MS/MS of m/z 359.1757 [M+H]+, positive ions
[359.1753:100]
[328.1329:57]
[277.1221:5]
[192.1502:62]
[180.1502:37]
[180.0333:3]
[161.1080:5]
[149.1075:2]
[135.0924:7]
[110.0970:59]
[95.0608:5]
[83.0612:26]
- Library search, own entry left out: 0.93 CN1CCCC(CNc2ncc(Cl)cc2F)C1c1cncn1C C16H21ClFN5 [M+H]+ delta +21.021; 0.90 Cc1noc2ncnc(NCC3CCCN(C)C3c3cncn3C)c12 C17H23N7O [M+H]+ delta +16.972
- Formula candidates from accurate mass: C18H23ClN6 (+3.2 ppm), C22H27ClO2 (-4.3 ppm), C13H29ClFN4O2P (-4.6 ppm), C17H33Cl2FS (+5.6 ppm), C16H27FN4S2 (+6.4 ppm); 65 CHNOPSFCl formulas within 10 ppm
- Which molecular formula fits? C18H23ClN6
- Structure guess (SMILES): Cc1c(Cl)cnc(NCC2CCCN(C)C2c2cncn2C)c1C#N
- Which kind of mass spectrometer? Bruker timsTOF Pro 2
- Energy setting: 20 eV
- Collision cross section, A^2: 186.3
